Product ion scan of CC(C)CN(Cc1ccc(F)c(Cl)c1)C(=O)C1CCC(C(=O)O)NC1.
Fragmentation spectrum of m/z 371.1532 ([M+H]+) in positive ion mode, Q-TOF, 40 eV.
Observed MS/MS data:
  143.0061(100.0)
  98.0604(45.1)
  128.0710(44.1)
  82.0657(28.3)
  216.0953(17.1)
  110.0606(11.4)
  325.1485(4.1)
